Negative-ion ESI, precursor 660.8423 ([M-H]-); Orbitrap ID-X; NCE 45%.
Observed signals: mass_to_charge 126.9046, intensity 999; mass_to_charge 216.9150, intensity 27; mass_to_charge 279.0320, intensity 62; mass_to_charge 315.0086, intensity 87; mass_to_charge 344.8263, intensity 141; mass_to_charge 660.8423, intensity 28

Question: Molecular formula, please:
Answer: C22H14Cl2I2N2O2
Question: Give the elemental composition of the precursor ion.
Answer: C22H13Cl2I2N2O2-
Question: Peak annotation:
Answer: 344.8263 C6H3I2O-, 315.0086 C16H9Cl2N2O-, 279.0320 C16H8ClN2O-, 126.9046 I-
Question: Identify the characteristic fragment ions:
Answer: 126.9046 = iodide
Question: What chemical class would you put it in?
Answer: Benzene and substituted derivatives / Diphenylacetonitriles
Question: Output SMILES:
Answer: Cc1cc(C(C#N)c2ccc(Cl)cc2)c(Cl)cc1NC(=O)c1cc(I)cc(I)c1O
Question: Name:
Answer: Closantel
